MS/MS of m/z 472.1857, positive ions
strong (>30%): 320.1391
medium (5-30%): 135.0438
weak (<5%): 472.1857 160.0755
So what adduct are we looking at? [M+H]+. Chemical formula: C27H25N3O5. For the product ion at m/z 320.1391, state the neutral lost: C8H8O3. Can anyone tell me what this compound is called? N-(1,5-dimethyl-3-oxo-2-phenyl-2,3-dihydro-1H-pyrazol-4-yl)-3-methoxy-N-(3-methoxybenzoyl)benzamide. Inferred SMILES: COc1cccc(C(=O)N(C(=O)c2cccc(OC)c2)c2c(C)n(C)n(-c3ccccc3)c2=O)c1. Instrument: Orbitrap ID-X. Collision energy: 20% (normalized).
